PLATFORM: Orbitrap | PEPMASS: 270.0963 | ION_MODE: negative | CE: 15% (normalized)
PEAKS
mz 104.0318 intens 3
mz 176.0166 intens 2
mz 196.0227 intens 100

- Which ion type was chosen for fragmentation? [M-H]-
- Best-fit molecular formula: C10H16F3NO4
- Identify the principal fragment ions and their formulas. 196.0227 C6H5F3NO3-; 104.0318 C4H4F2N-
- Propose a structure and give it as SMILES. CC(C)(C)OC(=O)NC(CCC(F)(F)F)C(=O)O
